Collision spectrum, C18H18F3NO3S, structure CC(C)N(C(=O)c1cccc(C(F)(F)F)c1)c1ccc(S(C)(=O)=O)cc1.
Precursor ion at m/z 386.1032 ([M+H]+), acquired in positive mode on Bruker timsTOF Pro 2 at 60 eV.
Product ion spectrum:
126.028 | 12 [C7H4F2+]
145.027 | 79 [C7H4F3+]
167.073 | 3
173.022 | 100 [C8H4F3O+]
179.073 | 3
195.069 | 6
216.061 | 3
226.048 | 2
227.054 | 4
244.057 | 20 [C14H8F2NO+]
Collision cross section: 192.8
